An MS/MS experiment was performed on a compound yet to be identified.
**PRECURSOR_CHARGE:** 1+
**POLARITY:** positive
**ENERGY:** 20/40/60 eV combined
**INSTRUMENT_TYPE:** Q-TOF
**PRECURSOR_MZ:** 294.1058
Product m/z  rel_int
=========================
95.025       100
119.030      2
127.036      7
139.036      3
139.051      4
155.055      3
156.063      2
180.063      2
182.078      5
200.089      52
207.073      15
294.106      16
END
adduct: [M+H]+
formula: C14H13F2N3O2
smiles: O=C(c1cn[nH]c1)N1CCOC(c2ccc(F)c(F)c2)C1
name: 2-(3,4-difluorophenyl)-4-(1H-pyrazole-4-carbonyl)morpholine
